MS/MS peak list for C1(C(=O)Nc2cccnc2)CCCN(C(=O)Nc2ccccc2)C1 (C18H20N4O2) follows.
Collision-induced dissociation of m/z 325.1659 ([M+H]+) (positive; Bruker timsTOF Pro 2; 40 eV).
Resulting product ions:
5-30%	78.035 [C5H4N+], 94.066 [C6H8N+], 95.061 [C5H7N2+], 107.061 [C6H7N2+], 121.040 [C6H5N2O+], 204.114 [C11H14N3O+]
30-100%	84.082 [C5H10N+], 112.076 [C6H10NO+]
CCS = 179.3
